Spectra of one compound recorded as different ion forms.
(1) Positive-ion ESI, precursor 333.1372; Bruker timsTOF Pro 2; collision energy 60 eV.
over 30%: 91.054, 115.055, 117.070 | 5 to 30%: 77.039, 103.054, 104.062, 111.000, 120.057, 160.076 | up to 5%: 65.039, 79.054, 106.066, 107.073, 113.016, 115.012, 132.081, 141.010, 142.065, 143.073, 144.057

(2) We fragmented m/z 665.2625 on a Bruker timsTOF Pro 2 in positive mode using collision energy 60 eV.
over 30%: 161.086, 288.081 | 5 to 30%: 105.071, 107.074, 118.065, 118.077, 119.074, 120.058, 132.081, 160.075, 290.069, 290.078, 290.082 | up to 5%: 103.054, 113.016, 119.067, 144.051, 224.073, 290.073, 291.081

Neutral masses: 332.1299 from 333.1372 as [M+H]+, 332.1276 from 665.2625 as [2M+H]+.
What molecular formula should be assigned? C18H21ClN2O2. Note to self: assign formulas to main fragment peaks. from the [M+H]+ precursor, 117.070 C9H9+, 115.055 C9H7+, 104.062 C8H8+, 91.054 C7H7+, 77.039 C6H5+. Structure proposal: CN(C)Cc1ccc(CNC(=O)COc2ccccc2Cl)cc1.
